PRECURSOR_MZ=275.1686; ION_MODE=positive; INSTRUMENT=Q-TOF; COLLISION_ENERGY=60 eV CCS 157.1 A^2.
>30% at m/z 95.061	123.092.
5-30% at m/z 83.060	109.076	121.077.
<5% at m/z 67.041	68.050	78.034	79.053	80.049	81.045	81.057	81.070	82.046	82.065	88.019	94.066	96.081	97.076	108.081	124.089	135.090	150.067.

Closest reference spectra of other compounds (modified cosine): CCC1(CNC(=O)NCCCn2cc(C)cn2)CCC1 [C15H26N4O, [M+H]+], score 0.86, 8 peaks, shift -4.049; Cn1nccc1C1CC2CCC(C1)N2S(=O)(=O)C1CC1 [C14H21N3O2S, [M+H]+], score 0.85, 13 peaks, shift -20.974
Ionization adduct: [M+H]+
Neutral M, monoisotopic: 274.1605
What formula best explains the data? C12H20F2N4O
Lost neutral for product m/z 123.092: C5H10F2N2O
Structure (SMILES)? CC(C)C(CNC(=O)NCC(F)F)c1ccnn1C
